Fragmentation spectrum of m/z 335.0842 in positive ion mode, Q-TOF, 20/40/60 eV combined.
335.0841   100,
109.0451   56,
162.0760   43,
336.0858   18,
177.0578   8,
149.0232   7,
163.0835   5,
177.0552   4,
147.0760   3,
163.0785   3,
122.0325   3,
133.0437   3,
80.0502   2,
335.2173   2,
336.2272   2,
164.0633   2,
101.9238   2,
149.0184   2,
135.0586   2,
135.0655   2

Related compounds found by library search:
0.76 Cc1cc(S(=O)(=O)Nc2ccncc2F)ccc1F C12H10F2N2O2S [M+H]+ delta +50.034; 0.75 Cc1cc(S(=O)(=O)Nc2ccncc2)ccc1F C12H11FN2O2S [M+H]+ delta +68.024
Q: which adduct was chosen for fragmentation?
[M+Na]+
Formulas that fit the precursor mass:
C14H17FN2O3S (+1.9 ppm), C9H21ClN6S2 (-2.5 ppm), C11H21O8P (-7.8 ppm), C14H14F2N2O4 (+9.0 ppm); 56 CHNOPSFCl formulas within 10 ppm
What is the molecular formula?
C14H17FN2O3S
Anything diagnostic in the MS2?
109.0451 = fluorobenzyl
Q: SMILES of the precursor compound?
CC(C)(C)c1nnc(CS(=O)(=O)Cc2ccc(F)cc2)o1
